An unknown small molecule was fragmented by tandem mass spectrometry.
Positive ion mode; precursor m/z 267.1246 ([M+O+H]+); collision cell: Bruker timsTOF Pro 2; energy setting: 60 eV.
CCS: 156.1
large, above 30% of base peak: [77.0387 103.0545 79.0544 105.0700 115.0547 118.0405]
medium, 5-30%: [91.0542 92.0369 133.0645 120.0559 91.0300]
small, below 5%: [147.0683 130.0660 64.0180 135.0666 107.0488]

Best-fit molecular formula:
C15H14N4
What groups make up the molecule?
benzene ring; pyrimidine
Output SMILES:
c1ccc2c(c1)CCN(c1ncnc3[nH]ccc13)C2
